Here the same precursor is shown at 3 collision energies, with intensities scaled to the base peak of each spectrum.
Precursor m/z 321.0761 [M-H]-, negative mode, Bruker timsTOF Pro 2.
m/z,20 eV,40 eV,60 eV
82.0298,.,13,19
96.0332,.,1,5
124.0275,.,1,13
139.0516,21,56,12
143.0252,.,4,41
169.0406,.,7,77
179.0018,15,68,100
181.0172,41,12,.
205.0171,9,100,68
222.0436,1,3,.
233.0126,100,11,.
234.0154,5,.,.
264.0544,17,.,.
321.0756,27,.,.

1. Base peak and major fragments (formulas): 264.0544 C12H11ClN3O2-, 181.0172 C8H6ClN2O-, 139.0516 C6H7N2O2-
2. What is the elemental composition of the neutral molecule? C14H15ClN4O3
3. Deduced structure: Cn1c(CNc2cc(Cl)ccc2C(N)=O)cc(=O)n(C)c1=O
